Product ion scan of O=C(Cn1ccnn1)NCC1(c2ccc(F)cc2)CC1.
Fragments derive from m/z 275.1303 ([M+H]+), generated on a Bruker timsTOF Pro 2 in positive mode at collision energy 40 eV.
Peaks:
Peak m/z;int;ion
121.0455;100;C8H6F+
109.0455;67;C7H6F+
149.0771;66;C10H10F+
146.0537;20;C10H7F+
101.0390;11;C8H5+
147.0611;10;C10H8F+
134.0534;9;C9H7F+
129.0705;8;
133.0462;7;C9H6F+
135.0541;5;
161.0773;4;
127.0571;3;
